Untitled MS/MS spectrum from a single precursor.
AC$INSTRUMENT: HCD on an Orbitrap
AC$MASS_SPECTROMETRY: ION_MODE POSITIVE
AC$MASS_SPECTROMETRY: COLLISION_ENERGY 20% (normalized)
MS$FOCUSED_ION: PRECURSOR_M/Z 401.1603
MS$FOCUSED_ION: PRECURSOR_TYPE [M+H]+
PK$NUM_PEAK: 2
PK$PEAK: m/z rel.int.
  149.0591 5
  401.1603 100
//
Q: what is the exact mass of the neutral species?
400.1535
Precursor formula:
C23H21N4O3+
For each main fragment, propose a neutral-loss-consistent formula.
149.0591 C9H9O2+
Which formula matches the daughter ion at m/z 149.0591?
C9H9O2+
From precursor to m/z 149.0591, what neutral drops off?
C14H12N4O
Formula:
C23H20N4O3
Rings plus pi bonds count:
16
What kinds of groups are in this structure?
amide, benzene ring, pyridine, pyrimidine
Top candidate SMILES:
CCOc1ccccc1C(=O)Nc1ccc(-n2c(C)nc3ncccc3c2=O)cc1
